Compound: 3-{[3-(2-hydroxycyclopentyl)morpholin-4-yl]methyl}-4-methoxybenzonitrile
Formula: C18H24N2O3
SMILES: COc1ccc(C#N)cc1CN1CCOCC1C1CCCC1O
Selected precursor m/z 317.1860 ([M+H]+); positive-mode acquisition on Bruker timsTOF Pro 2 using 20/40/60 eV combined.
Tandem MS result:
strong (>30%): 89.0392 [C7H5+] 116.0498 [C8H6N+] 146.0605 [C9H8NO+] 317.1865 [C18H25N2O3+]
medium (5-30%): 118.0656 [C8H8N+] 144.0550 231.1133 [C13H15N2O2+] 299.1759 [C18H23N2O2+]
CCS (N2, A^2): 176.5
